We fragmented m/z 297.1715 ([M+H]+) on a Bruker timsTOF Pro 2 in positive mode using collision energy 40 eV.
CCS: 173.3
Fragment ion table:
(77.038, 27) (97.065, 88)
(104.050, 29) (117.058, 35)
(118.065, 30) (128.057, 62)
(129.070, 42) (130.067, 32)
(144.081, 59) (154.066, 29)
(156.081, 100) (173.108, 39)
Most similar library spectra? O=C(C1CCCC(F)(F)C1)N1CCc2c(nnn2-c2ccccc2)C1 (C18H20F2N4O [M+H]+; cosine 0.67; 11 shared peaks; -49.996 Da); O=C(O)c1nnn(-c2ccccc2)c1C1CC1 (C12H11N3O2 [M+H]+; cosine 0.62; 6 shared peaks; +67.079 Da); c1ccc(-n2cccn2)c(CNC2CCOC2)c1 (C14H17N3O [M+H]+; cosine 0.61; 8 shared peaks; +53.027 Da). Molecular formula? C17H20N4O. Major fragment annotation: 118.065 C8H8N+; 117.058 C8H7N+; 97.065 C6H9O+. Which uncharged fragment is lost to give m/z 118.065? C9H13N3O. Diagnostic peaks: 77.038 = phenyl. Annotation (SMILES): CC1(C)CC1C(=O)N1CCc2c(nnn2-c2ccccc2)C1.
